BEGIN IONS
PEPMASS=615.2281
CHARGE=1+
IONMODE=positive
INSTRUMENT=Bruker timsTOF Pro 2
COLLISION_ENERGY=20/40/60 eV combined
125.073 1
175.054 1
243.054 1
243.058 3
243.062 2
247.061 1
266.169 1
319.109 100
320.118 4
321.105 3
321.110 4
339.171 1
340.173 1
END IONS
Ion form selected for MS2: [2M+Na]+
Molecular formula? C14H20N2O3S
Total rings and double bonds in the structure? 6
Suggested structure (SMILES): CCc1ccc(S(=O)(=O)NC2CCCC2C(N)=O)cc1
